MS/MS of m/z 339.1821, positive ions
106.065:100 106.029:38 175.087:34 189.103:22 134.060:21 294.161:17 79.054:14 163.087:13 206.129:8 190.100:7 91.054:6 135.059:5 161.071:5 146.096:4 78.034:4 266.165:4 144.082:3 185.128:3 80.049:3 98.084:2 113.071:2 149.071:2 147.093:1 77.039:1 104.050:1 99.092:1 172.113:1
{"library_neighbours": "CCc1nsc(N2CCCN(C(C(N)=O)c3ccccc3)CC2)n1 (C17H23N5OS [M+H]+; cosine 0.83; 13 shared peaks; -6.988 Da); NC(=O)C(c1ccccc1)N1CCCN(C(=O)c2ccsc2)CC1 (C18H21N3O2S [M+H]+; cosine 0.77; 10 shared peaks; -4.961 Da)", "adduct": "[M+H]+", "formula": "C19H22N4O2", "diagnostic_ions": "91.054 = benzyl/tropylium", "groups": "amide; tertiary amine; benzene ring; pyridine", "smiles": "NC(=O)C(c1ccccc1)N1CCCN(C(=O)c2ccncc2)CC1", "instrument": "Bruker timsTOF Pro 2", "collision_energy": "40 eV", "ccs": "180.7"}
